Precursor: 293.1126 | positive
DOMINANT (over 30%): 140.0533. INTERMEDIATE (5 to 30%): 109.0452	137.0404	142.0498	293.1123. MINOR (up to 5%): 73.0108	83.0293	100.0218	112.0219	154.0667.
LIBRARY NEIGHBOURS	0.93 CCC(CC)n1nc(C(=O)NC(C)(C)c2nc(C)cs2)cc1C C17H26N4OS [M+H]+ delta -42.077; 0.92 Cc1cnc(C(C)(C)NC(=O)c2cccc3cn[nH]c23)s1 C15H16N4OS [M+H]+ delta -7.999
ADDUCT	[M+H]+
CANDIDATE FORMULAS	C10H12F4N6 (-2.2 ppm), C9H16F4N2O4 (+2.4 ppm), C15H17FN2OS (+2.6 ppm), C9H17ClF4N4 (-8.4 ppm); 39 CHNOPSFCl formulas within 10 ppm
FORMULA	C15H17FN2OS
FRAGMENTS	140.0533 C7H10NS+, 137.0404 C8H6FO+, 109.0452 C7H6F+
SMILES	Cc1ccc(F)c(C(=O)NCC(C)c2nc(C)cs2)c1
INSTRUMENT	Bruker timsTOF Pro 2
COLLISION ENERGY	stepped 20/40/60 eV
CCS	165.9
